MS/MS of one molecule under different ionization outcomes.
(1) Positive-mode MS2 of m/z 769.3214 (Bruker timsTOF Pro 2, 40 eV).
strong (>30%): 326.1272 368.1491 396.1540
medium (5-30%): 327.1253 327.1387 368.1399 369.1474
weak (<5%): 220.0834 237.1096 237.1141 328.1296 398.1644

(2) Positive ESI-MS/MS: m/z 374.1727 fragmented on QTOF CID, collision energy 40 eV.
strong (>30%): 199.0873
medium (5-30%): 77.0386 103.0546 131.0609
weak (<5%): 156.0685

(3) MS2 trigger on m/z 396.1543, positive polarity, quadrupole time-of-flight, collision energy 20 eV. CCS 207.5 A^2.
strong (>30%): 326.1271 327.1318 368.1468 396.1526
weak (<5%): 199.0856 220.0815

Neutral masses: 373.1661 from 769.3214 as [2M+Na]+; 373.1654 from 374.1727 as [M+H]+; 373.1651 from 396.1543 as [M+Na]+.
- Molecular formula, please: C20H19N7O
- Assign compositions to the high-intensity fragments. from the [M+H]+ precursor, 199.0873 C12H11N2O+; 156.0685 C10H8N2+; 77.0386 C6H5+
- In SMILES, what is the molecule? Cc1ccc(-n2nc(C(=O)NC(c3ccccc3)c3nnn[nH]3)cc2C)cc1
